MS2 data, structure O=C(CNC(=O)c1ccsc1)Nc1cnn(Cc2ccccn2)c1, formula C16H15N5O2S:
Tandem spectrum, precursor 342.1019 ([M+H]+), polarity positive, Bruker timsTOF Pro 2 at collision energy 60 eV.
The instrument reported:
       m/z  Rel. Int.        Ion
--------------------------------
    82.996        113     C4H3S+
    92.050        163     C6H6N+
   110.991        999    C5H3OS+
   131.061         27
CCS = 185.6
